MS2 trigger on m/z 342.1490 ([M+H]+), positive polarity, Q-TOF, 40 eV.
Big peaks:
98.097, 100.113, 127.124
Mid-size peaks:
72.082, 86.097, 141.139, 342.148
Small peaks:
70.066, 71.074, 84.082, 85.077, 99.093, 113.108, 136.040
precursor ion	C15H24N3O4S+
fragments	127.124 C7H15N2+, 100.113 C6H14N+, 98.097 C6H12N+
formula	C15H23N3O4S
smiles	CCN1C(C)CN(S(=O)(=O)c2ccc(C(=O)OC)nc2)CC1C
